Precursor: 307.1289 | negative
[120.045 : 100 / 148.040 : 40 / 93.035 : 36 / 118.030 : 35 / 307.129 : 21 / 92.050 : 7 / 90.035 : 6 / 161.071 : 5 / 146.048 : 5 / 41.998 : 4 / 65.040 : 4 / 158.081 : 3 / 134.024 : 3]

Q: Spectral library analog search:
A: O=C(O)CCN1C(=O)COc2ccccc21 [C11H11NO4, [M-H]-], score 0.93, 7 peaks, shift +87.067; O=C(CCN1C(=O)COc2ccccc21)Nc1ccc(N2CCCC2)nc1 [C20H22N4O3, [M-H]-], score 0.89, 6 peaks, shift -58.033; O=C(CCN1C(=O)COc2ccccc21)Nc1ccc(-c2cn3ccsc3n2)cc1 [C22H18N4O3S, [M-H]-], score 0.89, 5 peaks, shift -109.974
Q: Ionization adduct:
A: [M-H]-
Q: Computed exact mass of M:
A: 308.1372
Q: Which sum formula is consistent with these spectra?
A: C15H20N2O5
Q: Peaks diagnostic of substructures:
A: 41.998 = cyanate
Q: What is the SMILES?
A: COCCC(C)(O)CNC(=O)Cn1c(=O)oc2ccccc21
Q: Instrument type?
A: Orbitrap ID-X, MSn scans merged into one pseudo-MS2
Q: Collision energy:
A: stepped or merged NCE 20/30/40/60
